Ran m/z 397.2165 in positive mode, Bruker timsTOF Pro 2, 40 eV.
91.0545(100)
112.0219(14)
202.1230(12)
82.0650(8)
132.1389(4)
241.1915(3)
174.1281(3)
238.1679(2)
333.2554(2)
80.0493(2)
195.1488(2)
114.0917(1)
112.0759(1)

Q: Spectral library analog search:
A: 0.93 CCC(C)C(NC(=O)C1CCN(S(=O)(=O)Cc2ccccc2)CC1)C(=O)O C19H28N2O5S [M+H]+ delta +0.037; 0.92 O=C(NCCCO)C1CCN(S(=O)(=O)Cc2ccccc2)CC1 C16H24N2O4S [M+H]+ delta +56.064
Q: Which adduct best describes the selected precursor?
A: [M+H]+
Q: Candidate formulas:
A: C19H30FN4O2P (+0.5 ppm), C20H32N2O4S (+2.4 ppm), C18H35ClFN2O2P (-4.2 ppm); 70 CHNOPSFCl formulas within 10 ppm
Q: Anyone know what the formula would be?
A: C20H32N2O4S
Q: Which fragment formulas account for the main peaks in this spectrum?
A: 241.1915 C13H25N2O2+, 132.1389 C7H18NO+, 112.0219 C5H6NS+, 91.0545 C7H7+, 82.0650 C5H8N+
Q: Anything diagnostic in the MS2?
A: 91.0545 = benzyl/tropylium
Q: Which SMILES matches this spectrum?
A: CCOCC(NC(=O)C1CCN(S(=O)(=O)Cc2ccccc2)CC1)C(C)C
